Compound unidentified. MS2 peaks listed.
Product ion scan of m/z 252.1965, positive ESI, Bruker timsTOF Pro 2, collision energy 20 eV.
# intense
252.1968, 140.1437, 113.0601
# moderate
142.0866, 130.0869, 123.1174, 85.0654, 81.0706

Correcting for [M+H]+, the parent compound comes out at 252.1965 - 1.0073 = 251.1892 Da.
My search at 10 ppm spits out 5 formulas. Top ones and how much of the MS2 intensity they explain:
C8H25N7S 0.0 ppm, 0%
C15H25NO2 +2.8 ppm, 100%
C8H22FN7O +8.9 ppm, 6%
C8H22FN7O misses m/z 140.1437; C15H25NO2 gets it as C9H18N+.
Top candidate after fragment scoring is C15H25NO2 at +2.8 ppm with RDBE 4.
Major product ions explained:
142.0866 C7H12NO2+, loss of C8H14
140.1437 C9H18N+, loss of C6H8O2
130.0869 C6H12NO2+, loss of C9H14
123.1174 C9H15+, loss of C6H11NO2
113.0601 C6H9O2+, loss of C9H17N
85.0654 C5H9O+, loss of C10H17NO
81.0706 C6H9+, loss of C9H17NO2
Product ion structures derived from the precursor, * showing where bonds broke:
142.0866 *C(*)NC(=O)C1CCCOC1
140.1437 *NC1CC1C1CCCCC1
130.0869 *NC(=O)C1CCCOC1
123.1174 *C1CC1C1CCCCC1
All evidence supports C15H25NO2 with the connectivity O=C(NC1CC1C1CCCCC1)C1CCCOC1.
